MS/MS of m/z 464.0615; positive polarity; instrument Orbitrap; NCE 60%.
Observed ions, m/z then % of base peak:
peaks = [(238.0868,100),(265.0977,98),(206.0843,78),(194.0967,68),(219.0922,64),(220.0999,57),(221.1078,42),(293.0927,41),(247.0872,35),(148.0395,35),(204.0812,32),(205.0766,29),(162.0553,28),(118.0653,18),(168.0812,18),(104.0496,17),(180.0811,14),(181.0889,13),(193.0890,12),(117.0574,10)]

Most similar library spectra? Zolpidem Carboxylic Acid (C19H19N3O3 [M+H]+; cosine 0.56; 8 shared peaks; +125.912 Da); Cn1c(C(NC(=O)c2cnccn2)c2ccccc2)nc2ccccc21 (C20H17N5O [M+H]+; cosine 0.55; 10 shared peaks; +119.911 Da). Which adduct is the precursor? [M+H]+. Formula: C23H18BrN3O3. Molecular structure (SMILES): Cc1cc(C=C(C#N)C(=O)Nc2cccc(Br)c2)c(C)n1-c1ccc(C(=O)O)cc1.
